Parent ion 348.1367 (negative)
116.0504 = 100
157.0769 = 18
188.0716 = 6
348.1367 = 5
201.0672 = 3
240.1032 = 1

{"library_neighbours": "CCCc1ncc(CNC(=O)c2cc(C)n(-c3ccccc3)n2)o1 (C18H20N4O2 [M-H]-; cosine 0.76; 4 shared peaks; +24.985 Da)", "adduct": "[M-H]-", "formula": "C20H19N3O3", "fragments": "157.0769 C10H9N2-, 116.0504 C8H6N-", "groups": "ester; amide; benzene ring; pyrazole", "smiles": "CCOC(=O)c1cccc(NC(=O)c2cc(C)nn2-c2ccccc2)c1", "name": "ETHYL 3-(3-METHYL-1-PHENYL-1H-PYRAZOLE-5-AMIDO)BENZOATE", "instrument": "Orbitrap ID-X", "collision_energy": "NCE 30"}
